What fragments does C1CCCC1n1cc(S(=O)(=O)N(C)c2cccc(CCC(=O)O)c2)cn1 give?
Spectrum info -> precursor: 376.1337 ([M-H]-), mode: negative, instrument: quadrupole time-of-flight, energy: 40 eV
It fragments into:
m/z 102.973: 38; 107.074: 61; 129.985: 35; 132.082: 16; 133.090: 19; 135.093: 66; 169.008: 9; 171.036: 42; 178.087: 8; 199.055: 100; 235.055: 35; 237.070: 21; 264.082: 11; 305.134: 56; 308.072: 9; 376.134: 36.
CCS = 184.9
